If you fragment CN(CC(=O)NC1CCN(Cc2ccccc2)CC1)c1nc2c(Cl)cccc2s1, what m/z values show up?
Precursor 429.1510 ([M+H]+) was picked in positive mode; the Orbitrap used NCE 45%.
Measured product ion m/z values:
strong (>30%): 91.0542 [C7H7+] 211.0092 [C9H8ClN2S+]
medium (5-30%): 174.1278 [C12H16N+] 239.0043 [C10H8ClN2OS+]
weak (<5%): 82.0651 [C5H8N+] 301.0563
